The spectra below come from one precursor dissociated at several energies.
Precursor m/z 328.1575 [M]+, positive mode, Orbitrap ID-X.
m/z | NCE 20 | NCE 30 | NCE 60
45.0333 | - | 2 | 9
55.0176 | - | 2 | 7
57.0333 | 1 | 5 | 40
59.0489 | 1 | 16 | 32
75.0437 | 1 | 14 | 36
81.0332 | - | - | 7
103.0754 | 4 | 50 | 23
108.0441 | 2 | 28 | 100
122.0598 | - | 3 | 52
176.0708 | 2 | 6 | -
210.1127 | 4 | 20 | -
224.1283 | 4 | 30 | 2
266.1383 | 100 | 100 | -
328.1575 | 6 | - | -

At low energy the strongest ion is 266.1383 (C14H20NO4+), but at high energy 108.0441 (C6H6NO+) outgrows it.
Anyone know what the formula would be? C16H26NO4S+
Structural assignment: CCOCC(O)COc1ccc(NC(=O)CC[S+](C)C)cc1
Library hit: Suplatast
